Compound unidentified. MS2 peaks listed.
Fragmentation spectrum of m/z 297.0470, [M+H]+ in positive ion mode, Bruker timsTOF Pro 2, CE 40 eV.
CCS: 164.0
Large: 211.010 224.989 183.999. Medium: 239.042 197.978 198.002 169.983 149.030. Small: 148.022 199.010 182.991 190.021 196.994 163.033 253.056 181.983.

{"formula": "C13H13ClN2O2S", "smiles": "Cc1ccc(Cl)c2sc(NC(=O)C3(C)COC3)nc12"}
